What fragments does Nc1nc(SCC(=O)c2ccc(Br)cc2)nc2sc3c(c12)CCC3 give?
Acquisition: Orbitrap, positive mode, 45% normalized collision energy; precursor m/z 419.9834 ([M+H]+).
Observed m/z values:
# +++ (>30%)
182.944 [C7H4BrO+]; 223.023
# ++ (5-30%)
236.031 [C10H10N3S2+]; 237.039; 279.083; 358.000; 401.973 [C17H13BrN3S2+]; 419.983 [C17H15BrN3OS2+]
